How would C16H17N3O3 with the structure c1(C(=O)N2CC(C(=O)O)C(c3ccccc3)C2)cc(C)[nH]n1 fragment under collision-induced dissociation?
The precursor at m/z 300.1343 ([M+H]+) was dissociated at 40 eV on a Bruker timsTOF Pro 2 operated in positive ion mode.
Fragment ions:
dominant | 109.0399 [C5H5N2O+]
intermediate | 145.0653 [C10H9O+] 174.0920 [C11H12NO+]
minor | 117.0696 [C9H9+] 129.0702 [C10H9+] 146.0975 [C10H12N+]
